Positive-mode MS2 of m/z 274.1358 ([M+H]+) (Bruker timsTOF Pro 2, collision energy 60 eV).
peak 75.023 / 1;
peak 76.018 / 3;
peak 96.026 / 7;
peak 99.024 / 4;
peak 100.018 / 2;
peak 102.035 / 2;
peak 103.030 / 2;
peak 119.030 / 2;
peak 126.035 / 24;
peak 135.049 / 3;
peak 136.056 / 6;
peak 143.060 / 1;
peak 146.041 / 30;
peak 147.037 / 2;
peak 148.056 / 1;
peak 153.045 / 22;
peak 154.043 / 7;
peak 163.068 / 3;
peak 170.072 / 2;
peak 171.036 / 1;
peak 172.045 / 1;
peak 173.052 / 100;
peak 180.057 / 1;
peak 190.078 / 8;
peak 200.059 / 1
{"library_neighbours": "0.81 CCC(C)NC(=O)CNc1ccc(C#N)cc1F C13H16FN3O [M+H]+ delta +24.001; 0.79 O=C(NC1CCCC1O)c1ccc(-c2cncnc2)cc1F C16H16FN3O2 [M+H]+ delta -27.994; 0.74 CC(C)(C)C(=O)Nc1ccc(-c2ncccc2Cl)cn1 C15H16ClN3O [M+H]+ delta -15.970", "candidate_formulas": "C12H17F2N3O2 (-1.3 ppm), C15H16FN3O (+2.9 ppm), C15H19N3S (-5.3 ppm); 16 CHNOPSFCl formulas within 10 ppm", "formula": "C15H16FN3O", "fragments": "190.078 C10H9FN3+, 173.052 C10H6FN2+, 96.026 C5H3FN+", "groups": "amide, pyridine, aryl fluoride", "smiles": "CC(C)(C)C(=O)Nc1ccc(-c2ncccc2F)cn1", "name": "N-{3-fluoro-[2,3'-bipyridin]-6'-yl}-2,2-dimethylpropanamide"}
